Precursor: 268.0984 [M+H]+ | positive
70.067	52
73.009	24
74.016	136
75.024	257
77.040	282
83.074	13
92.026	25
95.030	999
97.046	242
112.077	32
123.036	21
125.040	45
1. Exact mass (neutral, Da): 267.0907
2. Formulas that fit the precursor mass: C13H14FNO4 (+1.6 ppm), C11H16F3NOS (+2.4 ppm), C14H10FN5 (-3.4 ppm), C14H15F2NS (+6.7 ppm), C11H14ClN5O (+9.1 ppm); 20 CHNOPSFCl formulas within 10 ppm
3. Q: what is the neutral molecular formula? C13H14FNO4
4. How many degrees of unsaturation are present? 7
5. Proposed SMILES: O=C(O)C1CCCN1C(=O)COc1ccccc1F
6. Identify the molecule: (2R)-1-[2-(2-fluorophenoxy)acetyl]pyrrolidine-2-carboxylic acid
7. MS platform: Bruker timsTOF Pro 2
8. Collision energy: 60 eV
9. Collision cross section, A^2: 157.4
